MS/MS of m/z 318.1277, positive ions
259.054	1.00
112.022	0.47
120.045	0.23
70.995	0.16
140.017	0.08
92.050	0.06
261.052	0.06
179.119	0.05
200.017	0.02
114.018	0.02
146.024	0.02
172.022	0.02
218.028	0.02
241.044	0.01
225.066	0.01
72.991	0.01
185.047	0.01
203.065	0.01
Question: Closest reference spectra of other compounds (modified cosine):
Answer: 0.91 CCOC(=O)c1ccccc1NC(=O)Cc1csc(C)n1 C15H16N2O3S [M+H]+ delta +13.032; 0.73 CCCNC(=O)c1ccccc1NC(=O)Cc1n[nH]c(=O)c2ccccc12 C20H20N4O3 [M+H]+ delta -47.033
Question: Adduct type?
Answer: [M+H]+
Question: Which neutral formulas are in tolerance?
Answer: C9H19N9S2 (-0.2 ppm), C16H19N3O2S (+2.0 ppm), C9H22ClFN5O2P (+6.5 ppm), C17H20NO3P (+7.4 ppm), C9H20FN3O8 (-9.5 ppm); 48 CHNOPSFCl formulas within 10 ppm
Question: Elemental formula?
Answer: C16H19N3O2S
Question: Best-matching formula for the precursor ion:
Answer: C16H20N3O2S+
Question: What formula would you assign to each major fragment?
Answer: 259.054 C13H11N2O2S+; 120.045 C7H6NO+; 112.022 C5H6NS+
Question: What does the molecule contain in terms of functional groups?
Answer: amide; benzene ring; thiazole
Question: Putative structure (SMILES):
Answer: CCCNC(=O)c1ccccc1NC(=O)Cc1csc(C)n1
Question: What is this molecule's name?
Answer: 2-[2-(2-methyl-1,3-thiazol-4-yl)acetamido]-N-propylbenzamide
Question: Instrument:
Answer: Bruker timsTOF Pro 2
Question: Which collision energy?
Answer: stepped 20/40/60 eV
Question: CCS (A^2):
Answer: 178.4
